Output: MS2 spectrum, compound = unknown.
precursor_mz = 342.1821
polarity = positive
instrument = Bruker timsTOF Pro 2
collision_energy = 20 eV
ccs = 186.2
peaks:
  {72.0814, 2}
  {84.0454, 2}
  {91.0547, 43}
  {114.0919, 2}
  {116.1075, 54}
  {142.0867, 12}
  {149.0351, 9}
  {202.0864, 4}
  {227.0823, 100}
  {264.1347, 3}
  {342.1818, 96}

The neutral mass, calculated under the [M+H]+ assumption, is 342.1821 - 1.0073 = 341.1748 Da.
Within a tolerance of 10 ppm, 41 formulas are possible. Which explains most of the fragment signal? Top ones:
C12H23N9OS +0.6 ppm, 89%
C19H23N3O3 +2.6 ppm, 99%
C9H21F2N9O3 +3.8 ppm, 77%
C14H24ClN7O +5.1 ppm, 94%
C12H20FN9O2 +7.1 ppm, 99%
Equal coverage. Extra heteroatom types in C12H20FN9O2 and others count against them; C19H23N3O3 stands (+2.6 ppm, RDBE 10).
How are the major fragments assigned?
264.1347 C13H18N3O3+, loss of benzene (C6H6)
227.0823 C13H11N2O2+, loss of C6H13NO
149.0351 C7H5N2O2+, loss of C12H19NO
142.0867 C7H12NO2+, loss of C12H12N2O
116.1075 C6H14NO+, loss of C13H10N2O2
91.0547 C7H7+, loss of C12H17N3O3; benzyl/tropylium
What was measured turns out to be CC1CN(C(=O)Nc2ccnc(OCc3ccccc3)c2)CCCO1, i.e. C19H23N3O3.
